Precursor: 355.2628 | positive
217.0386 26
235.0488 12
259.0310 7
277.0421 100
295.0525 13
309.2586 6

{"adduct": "[M+H-2H2O]+", "formula": "C24H38O4", "rdbe": "6", "instrument": "Orbitrap ID-X", "collision_energy": "20% (normalized)"}
